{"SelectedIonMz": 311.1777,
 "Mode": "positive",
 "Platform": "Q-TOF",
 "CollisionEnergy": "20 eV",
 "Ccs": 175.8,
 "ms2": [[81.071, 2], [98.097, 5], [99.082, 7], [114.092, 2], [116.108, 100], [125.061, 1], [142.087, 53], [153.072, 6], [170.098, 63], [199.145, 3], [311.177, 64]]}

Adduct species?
[M+H]+
Chemical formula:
C16H23FN2O3
Elucidated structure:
CC(COc1ccc(F)cc1)NC(=O)N1CCC(C)C1CO
